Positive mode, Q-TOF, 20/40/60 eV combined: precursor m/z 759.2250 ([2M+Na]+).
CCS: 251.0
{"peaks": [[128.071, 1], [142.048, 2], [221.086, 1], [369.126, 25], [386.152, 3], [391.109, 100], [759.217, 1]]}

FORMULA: C17H18F2N2O5
RDBE: 9
SMILES: O=C(O)CC1CN(C(=O)C2CC(=O)N(c3ccc(F)cc3F)C2)CCO1
